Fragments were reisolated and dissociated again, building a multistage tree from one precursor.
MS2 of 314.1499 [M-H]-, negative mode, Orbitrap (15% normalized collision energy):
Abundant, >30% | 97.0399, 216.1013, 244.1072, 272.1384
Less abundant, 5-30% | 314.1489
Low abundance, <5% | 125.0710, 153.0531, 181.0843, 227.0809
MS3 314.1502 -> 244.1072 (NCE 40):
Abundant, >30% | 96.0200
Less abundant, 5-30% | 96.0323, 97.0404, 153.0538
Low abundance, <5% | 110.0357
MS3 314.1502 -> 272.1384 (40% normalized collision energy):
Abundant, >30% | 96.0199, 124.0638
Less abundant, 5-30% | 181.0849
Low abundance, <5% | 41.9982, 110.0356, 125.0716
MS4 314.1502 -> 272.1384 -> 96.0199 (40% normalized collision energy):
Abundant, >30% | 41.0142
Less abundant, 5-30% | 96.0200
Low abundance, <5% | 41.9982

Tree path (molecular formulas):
C17H20N3O3- -(C4H6O)-> C13H14N3O2-
C17H20N3O3- -(C2H2O)-> C15H18N3O2-
Molecular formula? C17H21N3O3. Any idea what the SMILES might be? Cc1cc(NC(=O)C(Cc2ccccc2)NC(=O)C(C)C)no1.
